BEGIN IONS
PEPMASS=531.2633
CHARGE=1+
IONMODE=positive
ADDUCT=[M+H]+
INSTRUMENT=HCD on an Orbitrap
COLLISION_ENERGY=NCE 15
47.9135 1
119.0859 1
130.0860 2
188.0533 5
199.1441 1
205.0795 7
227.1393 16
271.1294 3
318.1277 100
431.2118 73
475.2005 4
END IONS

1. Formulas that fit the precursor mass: C27H38N4O5S (-0.5 ppm), C21H36F5N6O2P (+0.5 ppm), C29H39ClN2O5 (+2.4 ppm), C23H40ClN6O4P (+4.3 ppm); 150 CHNOPSFCl formulas within 5 ppm
2. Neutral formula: C27H38N4O5S
3. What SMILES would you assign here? c1cc(CNC(=O)C2CC(O)CN2C(=O)C(NC(=O)OC(C)(C)C)C(C)(C)C)ccc1-c1scnc1C
4. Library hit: (S,R,S)-AHPC-Boc
